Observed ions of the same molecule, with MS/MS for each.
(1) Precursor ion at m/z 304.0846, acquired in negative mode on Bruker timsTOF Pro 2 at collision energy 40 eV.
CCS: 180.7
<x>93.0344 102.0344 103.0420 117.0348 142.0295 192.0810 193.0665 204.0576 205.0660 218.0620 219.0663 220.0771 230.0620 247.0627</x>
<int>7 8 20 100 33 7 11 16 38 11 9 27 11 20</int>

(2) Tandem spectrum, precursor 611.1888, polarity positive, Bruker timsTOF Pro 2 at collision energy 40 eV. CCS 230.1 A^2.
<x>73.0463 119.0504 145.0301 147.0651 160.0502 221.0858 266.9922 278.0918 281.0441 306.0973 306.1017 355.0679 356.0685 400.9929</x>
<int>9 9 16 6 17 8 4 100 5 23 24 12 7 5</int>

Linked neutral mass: 305.0919 from 304.0846 as [M-H]-, 305.0908 from 611.1888 as [2M+H]+
- Which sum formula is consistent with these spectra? C16H11N5O2
- Note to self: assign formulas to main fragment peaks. from the [M-H]- precursor, 220.0771 C15H10NO-, 218.0620 C15H8NO-, 142.0295 C9H4NO-, 117.0348 C8H5O-, 103.0420 C7H5N-
- Report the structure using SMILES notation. O=C(Nc1cccc(-c2nn[nH]n2)c1)c1cc2ccccc2o1
- Exam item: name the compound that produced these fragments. N-[3-(1H-1,2,3,4-tetrazol-5-yl)phenyl]-1-benzofuran-2-carboxamide
